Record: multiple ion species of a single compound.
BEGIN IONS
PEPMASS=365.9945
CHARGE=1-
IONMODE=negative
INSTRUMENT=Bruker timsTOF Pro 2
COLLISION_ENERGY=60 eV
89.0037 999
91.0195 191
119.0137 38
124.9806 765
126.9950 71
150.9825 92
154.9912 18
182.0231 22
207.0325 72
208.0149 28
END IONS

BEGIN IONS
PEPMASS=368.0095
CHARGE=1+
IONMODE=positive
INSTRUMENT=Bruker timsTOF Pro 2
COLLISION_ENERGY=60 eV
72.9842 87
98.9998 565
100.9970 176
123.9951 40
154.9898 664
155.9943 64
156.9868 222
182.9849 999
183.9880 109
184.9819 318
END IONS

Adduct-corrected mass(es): 367.0018 from 365.9945 as [M-H]-, 367.0022 from 368.0095 as [M+H]+.
- Which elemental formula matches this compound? C16H11Cl2NO5
- Which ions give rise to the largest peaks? from the [M-H]- precursor, 126.9950 C6H4ClO-; 124.9806 C6H2ClO-; 119.0137 C7H3O2-; 91.0195 C6H3O-; 89.0037 C6HO-
- Any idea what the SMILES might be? COC(=O)c1cc(NC(=O)c2cc(Cl)c3c(c2)OCO3)ccc1Cl
